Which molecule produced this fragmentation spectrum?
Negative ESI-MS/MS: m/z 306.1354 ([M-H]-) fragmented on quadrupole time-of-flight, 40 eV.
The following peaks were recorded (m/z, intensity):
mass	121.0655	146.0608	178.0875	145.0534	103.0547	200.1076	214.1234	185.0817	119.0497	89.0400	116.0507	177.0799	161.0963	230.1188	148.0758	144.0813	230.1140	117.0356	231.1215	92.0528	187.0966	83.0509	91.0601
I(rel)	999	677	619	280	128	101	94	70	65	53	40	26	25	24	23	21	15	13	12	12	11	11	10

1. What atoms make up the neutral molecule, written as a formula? C16H21NO5
2. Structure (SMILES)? COCc1cccc(C(=O)N(CC(=O)O)C2CCOCC2)c1
